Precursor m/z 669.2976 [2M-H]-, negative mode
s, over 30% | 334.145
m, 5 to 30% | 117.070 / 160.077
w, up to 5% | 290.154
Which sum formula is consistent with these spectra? C21H21NO3
Parent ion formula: C42H41N2O6-
Fragment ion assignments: 334.145 C21H20NO3-; 160.077 C10H10NO-; 117.070 C9H9-
Give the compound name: rac-(3R,4R)-1-(2,3-dihydro-1H-indene-5-carbonyl)-4-phenylpyrrolidine-3-carboxylic acid
Canonical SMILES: O=C(O)C1CN(C(=O)c2ccc3c(c2)CCC3)CC1c1ccccc1
Instrument: Bruker timsTOF Pro 2
Collision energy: 40 eV
Collision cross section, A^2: 259.9
